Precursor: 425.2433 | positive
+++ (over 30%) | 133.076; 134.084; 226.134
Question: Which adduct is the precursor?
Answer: [M+H]+
Question: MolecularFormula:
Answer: C26H28N6
Question: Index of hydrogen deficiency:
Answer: 16
Question: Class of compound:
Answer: Organoheterocyclic compounds > Pyridines and derivatives > 2-pyridylmethylamines
Question: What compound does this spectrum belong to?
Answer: TPEN
Question: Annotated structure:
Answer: c1cccnc1CN(CCN(Cc1ccccn1)Cc1ccccn1)Cc1ccccn1
Question: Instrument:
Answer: Orbitrap ID-X
Question: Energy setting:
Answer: 30% (normalized)
